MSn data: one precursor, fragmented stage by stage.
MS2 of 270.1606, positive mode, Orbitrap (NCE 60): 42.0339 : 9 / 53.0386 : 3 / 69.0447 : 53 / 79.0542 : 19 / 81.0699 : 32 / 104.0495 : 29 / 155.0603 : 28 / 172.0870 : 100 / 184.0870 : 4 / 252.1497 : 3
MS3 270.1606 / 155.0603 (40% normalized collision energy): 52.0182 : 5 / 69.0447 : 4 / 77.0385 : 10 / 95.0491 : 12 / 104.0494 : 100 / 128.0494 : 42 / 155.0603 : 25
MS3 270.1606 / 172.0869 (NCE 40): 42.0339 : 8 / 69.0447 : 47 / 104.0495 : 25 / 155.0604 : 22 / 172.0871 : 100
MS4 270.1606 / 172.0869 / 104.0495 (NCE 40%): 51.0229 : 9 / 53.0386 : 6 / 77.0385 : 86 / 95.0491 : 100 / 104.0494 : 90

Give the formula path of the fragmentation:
C16H20N3O+, minus C6H13NO gives C10H7N2+
C16H20N3O+, minus C6H10O gives C10H10N3+
Adduct	[M+H]+
Formula	C16H19N3O
Smiles	OC1CCCCC1Nc1ccnc(-c2ccccc2)n1
